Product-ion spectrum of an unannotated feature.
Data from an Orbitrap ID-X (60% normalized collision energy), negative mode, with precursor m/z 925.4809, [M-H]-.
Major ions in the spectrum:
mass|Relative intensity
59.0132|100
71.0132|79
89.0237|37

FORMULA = C47H74O18
SMILES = C1(OC2CCC3(C)C(CCC4(C)C3CC=C3C5CC(C)(C)CCC5(C(=O)O)CCC34C)C2(C)C)OC(C(=O)OC2OC(CO)C(O)C(O)C2O)C(OC2OC(CO)C(O)C2O)C(O)C1O
NAME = Chikusetsusaponin-Ib
